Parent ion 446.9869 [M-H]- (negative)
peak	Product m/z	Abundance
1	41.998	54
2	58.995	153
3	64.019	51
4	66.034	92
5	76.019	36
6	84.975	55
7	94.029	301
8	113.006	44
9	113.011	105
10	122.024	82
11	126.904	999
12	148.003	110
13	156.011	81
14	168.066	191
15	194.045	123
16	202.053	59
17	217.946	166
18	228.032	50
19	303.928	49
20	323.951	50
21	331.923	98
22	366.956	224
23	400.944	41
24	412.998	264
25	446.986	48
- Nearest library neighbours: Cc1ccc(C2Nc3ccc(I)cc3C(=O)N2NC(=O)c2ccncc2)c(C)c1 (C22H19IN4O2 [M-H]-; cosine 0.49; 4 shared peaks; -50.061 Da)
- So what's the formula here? C15H17IN2O4S
- MS2 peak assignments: 217.946 C6H5IN-, 202.053 C8H12NO3S-, 156.011 C6H6NO2S-, 126.904 I-, 58.995 C2H3S-
- List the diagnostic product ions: 126.904 = iodide, 41.998 = cyanate
- Unsaturation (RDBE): 8
- What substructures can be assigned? ester; imide; primary amine; thioether; benzene ring
- Inferred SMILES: CCOC(=O)C(N)CSC1CC(=O)N(c2ccc(I)cc2)C1=O
- Which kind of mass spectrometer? Orbitrap ID-X, MSn scans merged into one pseudo-MS2
- Which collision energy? merged NCE 15/20/40/60
